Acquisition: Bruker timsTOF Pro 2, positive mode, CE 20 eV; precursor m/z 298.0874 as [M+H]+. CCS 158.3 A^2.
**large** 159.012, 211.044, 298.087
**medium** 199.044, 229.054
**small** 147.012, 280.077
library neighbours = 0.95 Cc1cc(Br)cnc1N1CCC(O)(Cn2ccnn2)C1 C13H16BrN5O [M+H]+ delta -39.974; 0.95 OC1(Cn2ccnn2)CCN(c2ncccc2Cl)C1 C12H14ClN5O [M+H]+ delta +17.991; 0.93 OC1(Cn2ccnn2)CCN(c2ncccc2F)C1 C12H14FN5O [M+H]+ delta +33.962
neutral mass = 297.0793
formula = C12H13ClFN5O
fragments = 229.054 C10H11ClFN2O+, 211.044 C10H9ClFN2+, 199.044 C9H9ClFN2+, 159.012 C6H5ClFN2+, 147.012 C5H5ClFN2+
smiles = C(n1ccnn1)C1(O)CCN(c2ncc(Cl)cc2F)C1
